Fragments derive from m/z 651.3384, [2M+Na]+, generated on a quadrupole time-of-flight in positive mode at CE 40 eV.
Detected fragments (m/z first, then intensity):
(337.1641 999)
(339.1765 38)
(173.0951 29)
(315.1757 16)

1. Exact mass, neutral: 314.1743
2. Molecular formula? C17H22N4O2
3. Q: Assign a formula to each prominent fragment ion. 337.1641 C17H22N4NaO2+
4. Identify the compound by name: 6-[1-(2,5-dimethylfuran-3-carbonyl)pyrrolidin-2-yl]-N,N-dimethylpyridazin-3-amine
5. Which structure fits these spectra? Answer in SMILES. Cc1cc(C(=O)N2CCCC2c2ccc(N(C)C)nn2)c(C)o1
